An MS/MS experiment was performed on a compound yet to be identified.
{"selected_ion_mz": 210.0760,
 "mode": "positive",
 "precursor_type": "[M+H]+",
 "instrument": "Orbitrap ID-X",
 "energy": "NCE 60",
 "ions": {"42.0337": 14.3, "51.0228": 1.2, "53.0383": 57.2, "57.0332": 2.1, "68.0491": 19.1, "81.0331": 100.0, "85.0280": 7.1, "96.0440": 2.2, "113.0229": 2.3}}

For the [M+H]+ case the neutral comes to 210.0760 - 1.0073 = 209.0687 Da.
3 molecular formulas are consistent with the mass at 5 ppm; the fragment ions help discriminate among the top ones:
C10H11NO4 -0.4 ppm, 100%
C8H13F2NOS +0.6 ppm, 97%
C5H12ClN5O2 +3.7 ppm, 50%
Only C10H11NO4 explains m/z 85.0280, assigning it to C4H5O2+; C8H13F2NOS does not.
Highest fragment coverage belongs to C10H11NO4, which deviates by -0.4 ppm and has RDBE 6.
Breaking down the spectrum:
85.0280 C4H5O2+, loss of C6H7NO2
81.0331 C5H5O+, loss of C5H7NO3
68.0491 C4H6N+, loss of C6H6O4
53.0383 C4H5+, loss of C6H7NO4
42.0337 C2H4N+, loss of C8H8O4
Likely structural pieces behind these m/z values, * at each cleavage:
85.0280 *CC(C*)C(=O)O
81.0331 *Cc1ccco1
What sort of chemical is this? Organoheterocyclic compounds / Pyrrolidines
Conclusion: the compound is O=C(O)C1CC(=O)N(Cc2ccco2)C1, formula C10H11NO4.
